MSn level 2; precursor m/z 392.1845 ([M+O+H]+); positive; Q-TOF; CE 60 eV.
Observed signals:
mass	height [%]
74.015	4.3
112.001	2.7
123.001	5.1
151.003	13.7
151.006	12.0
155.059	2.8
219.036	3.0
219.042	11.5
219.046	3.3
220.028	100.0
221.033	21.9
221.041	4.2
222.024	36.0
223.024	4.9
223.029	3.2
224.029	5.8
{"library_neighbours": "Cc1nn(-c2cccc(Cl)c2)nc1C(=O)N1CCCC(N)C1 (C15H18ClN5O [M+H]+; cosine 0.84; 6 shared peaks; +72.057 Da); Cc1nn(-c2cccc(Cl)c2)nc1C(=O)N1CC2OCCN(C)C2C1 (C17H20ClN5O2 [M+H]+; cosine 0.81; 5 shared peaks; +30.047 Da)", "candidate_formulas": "C19H26ClN5O (-0.7 ppm), C17H31ClN3O2P (-5.2 ppm), C19H31ClFNOS (+6.4 ppm), C13H28ClF2N5O3 (-6.8 ppm); 68 CHNOPSFCl formulas within 10 ppm", "formula": "C19H26ClN5O", "fragments": "220.028 C10H7ClN3O+, 74.015 C6H2+", "smiles": "Cc1nn(-c2cccc(Cl)c2)nc1C(=O)NCCCN1CCCC(C)C1", "name": "2-(3-chlorophenyl)-5-methyl-N-[3-(3-methylpiperidin-1-yl)propyl]-2H-1,2,3-triazole-4-carboxamide"}
